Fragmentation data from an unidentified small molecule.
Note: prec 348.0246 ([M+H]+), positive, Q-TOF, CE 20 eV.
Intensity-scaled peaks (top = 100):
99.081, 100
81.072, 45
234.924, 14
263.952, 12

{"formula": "C13H18BrNO3S", "smiles": "Cc1cc(Br)ccc1S(=O)(=O)NC(C)C1CCOC1"}
